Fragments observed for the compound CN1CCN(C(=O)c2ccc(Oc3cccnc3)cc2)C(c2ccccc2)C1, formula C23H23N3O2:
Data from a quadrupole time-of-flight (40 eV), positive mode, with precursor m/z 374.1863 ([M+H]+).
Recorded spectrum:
strong (>30%): 198.0532
medium (5-30%): 102.0806 299.0571 219.1653 219.1376
